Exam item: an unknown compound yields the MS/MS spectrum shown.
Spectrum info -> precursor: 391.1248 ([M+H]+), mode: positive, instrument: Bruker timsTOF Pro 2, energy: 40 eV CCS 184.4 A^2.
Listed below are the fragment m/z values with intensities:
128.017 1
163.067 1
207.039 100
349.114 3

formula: C18H19FN4O3S
smiles: c1(=O)onc(C(C)(C)C)n1Cc1csc(N(C(C)=O)c2ccccc2F)n1
